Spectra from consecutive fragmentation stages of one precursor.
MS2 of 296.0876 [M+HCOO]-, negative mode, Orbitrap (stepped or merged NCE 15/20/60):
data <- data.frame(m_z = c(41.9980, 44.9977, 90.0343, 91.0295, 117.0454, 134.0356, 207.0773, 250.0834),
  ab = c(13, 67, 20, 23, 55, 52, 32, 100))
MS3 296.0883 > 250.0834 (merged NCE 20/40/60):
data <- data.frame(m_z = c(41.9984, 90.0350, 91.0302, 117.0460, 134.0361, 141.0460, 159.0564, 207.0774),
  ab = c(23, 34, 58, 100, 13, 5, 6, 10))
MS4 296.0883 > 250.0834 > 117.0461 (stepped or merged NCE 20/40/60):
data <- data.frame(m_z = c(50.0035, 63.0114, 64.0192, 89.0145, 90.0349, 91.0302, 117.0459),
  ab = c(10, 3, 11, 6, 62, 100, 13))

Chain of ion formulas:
C12H14N3O6- -(CH2O2)-> C11H12N3O4- -(C4H7NO4)-> C7H5N2-
Provide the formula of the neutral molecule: C11H13N3O4
Proposed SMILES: C#Cc1cn(C2CC(O)C(CO)O2)c(=O)nc1N
State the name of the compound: 5-Ethynyl-2'-deoxycytidine
